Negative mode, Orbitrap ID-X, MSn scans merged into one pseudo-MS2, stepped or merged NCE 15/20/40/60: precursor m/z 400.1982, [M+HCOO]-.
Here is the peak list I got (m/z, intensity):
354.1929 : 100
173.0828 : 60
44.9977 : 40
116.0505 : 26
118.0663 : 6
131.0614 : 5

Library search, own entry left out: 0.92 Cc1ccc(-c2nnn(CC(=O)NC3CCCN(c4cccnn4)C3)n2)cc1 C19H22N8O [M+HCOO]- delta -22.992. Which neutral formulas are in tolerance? C14H26ClN9 (+0.1 ppm), C15H30FNO7 (-1.8 ppm), C19H25N5O2 (-2.3 ppm), C12H30FN7S2 (+3.3 ppm), C13H30ClN5O4 (+3.8 ppm); 17 CHNOPSFCl formulas within 5 ppm. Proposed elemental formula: C19H25N5O2. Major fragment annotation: 354.1929 C19H24N5O2-, 173.0828 C9H9N4-, 118.0663 C8H8N-. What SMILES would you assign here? c1cc(-c2nnn(CC(=O)NC3CCCC34CCOCC4)n2)ccc1C.
